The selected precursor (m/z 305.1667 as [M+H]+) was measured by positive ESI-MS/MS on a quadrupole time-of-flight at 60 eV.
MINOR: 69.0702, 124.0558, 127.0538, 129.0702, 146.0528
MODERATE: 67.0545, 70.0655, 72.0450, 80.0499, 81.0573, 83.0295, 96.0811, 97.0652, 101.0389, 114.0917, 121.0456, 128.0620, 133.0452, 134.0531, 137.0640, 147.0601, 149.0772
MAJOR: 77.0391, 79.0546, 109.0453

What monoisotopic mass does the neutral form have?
304.1587
Assignment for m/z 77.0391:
C6H5+
Which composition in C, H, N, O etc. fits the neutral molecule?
C17H21FN2O2
Identify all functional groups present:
urea; benzene ring; aryl fluoride
Assigned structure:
C1C2CCC(O2)C1NC(=O)NCC1(c2cccc(F)c2)CC1
Name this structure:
3-{[1-(3-fluorophenyl)cyclopropyl]methyl}-1-{7-oxabicyclo[2.2.1]heptan-2-yl}urea
